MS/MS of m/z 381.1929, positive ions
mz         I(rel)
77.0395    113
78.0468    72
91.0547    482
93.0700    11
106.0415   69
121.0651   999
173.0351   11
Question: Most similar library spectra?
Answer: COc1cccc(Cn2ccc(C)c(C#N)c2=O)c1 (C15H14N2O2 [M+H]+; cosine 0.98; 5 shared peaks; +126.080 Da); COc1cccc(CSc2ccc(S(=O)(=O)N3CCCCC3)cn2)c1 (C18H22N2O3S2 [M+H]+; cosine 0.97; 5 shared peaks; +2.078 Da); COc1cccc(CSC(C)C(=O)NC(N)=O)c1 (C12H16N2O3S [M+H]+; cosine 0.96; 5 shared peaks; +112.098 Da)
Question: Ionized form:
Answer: [M+H]+
Question: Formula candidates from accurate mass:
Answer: C21H24N4O3 (+2.1 ppm), C18H28N4O3S (-6.8 ppm), C19H31F3S2 (+9.7 ppm); 69 CHNOPSFCl formulas within 10 ppm
Question: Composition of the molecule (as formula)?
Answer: C21H24N4O3
Question: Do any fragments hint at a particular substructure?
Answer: 91.0547 = benzyl/tropylium; 77.0395 = phenyl
Question: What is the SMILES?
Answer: N(C)(C)CCN(Cc1cccc(OC)c1)C(=O)c1cc(-c2cccnc2)on1
Question: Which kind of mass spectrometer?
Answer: Bruker timsTOF Pro 2
Question: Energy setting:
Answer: 60 eV
Question: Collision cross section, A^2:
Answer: 197.2
